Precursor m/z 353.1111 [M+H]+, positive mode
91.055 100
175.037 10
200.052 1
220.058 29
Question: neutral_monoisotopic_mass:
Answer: 352.1035
Question: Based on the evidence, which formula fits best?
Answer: C17H15F3N2O3
Question: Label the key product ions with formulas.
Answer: 220.058 C9H9F3NO2+, 175.037 C8H6F3O+, 91.055 C7H7+
Question: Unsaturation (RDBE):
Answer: 10
Question: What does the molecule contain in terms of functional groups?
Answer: amide; imide; urea; benzene ring; trifluoromethyl
Question: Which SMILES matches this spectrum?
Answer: O=C(COc1cccc(C(F)(F)F)c1)NC(=O)NCc1ccccc1
Question: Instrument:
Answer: Bruker timsTOF Pro 2
Question: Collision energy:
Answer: 20 eV
Question: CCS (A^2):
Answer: 173.8
